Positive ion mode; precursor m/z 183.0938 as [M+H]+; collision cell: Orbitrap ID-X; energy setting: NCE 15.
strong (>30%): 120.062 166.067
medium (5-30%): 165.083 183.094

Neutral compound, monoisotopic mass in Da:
182.0867
Precursor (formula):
C6H13F2N2O2+
Peak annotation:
166.067 C6H10F2NO2+; 165.083 C6H11F2N2O+; 120.062 C5H8F2N+
Which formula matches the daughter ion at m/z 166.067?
C6H10F2NO2+
What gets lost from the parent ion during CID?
H3N (ammonia) to 166.067; H2O (water) to 165.083
Deduce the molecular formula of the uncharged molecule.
C6H12F2N2O2
What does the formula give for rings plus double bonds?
1
Is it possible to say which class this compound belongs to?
Organic acids and derivatives > Carboxylic acids and derivatives > Amino acids, peptides, and analogues
Contained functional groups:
carboxylic acid, primary amine
Compound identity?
Eflornithine
Top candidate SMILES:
NCCCC(N)(C(=O)O)C(F)F
